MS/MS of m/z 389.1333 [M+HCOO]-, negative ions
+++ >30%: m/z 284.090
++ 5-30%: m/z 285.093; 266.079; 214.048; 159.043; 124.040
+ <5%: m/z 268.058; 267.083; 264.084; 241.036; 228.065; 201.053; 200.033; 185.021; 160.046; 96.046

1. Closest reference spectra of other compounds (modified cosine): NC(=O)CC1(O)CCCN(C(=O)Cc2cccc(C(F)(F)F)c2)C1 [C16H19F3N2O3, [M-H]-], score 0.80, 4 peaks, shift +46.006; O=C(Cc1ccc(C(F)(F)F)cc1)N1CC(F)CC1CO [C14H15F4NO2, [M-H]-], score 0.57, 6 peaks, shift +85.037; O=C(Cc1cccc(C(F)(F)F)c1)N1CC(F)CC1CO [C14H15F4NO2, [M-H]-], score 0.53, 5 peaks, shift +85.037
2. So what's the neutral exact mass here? 344.1348
3. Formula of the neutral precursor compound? C16H19F3N2O3
4. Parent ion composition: C17H20F3N2O5-
5. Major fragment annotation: 284.090 C14H13F3NO2-; 266.079 C14H11F3NO-; 214.048 C10H7F3NO-; 159.043 C8H6F3-; 124.040 C6H6NO2-
6. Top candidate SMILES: Cc1cc(C(F)(F)F)ccc1C(=O)N1CCCC(O)(CC(N)=O)C1
7. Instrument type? Bruker timsTOF Pro 2
8. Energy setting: 40 eV
9. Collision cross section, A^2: 182.4
